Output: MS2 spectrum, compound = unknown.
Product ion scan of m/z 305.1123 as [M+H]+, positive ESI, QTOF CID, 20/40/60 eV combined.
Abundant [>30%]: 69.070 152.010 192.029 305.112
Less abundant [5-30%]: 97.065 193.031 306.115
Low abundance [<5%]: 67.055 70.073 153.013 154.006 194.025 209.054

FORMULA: C16H17FN2OS
SMILES: CC1(C(=O)NCc2nc(-c3ccccc3F)cs2)CCC1
